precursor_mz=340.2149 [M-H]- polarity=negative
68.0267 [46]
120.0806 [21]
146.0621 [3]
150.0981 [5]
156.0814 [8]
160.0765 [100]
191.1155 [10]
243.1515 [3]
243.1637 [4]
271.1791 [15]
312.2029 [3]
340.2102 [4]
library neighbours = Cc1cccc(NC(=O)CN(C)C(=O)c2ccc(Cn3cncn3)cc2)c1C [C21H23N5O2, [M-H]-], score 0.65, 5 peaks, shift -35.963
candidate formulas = C11H29ClFN9 (+1.0 ppm), C19H27N5O (+1.8 ppm), C15H32FNO6 (+2.4 ppm), C16H33F2NO2S (+6.4 ppm); 18 CHNOPSFCl formulas within 10 ppm
formula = C19H27N5O
fragments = 271.1791 C17H23N2O-, 160.0765 C10H10NO-, 120.0806 C8H10N-
smiles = c1cn(CC2CCN(C(C)C(=O)Nc3c(C)cccc3C)CC2)nn1
instrument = Bruker timsTOF Pro 2
collision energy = 40 eV
ccs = 185.1
